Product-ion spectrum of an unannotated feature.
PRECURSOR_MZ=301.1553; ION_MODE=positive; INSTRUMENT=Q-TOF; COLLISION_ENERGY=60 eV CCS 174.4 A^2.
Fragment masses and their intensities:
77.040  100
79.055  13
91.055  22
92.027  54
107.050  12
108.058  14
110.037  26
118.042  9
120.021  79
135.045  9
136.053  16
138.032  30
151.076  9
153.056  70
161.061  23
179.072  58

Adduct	[M+H]+
Neutral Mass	300.1474
Precursor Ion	C17H21N2O3+
Fragments	179.072 C10H11O3+; 161.061 C10H9O2+; 153.056 C8H9O3+; 120.021 C7H4O2+; 110.037 C6H6O2+; 92.027 C6H4O+; 91.055 C7H7+; 77.040 C6H5+
Diagnostic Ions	107.050 = hydroxybenzyl; 91.055 = benzyl/tropylium; 77.040 = phenyl
Formula	C17H20N2O3
Rdbe	9
Groups	methoxy, secondary amine, benzene ring, pyridine
Smiles	COc1cc(CNC(C)c2cccnc2)cc2c1OCCO2
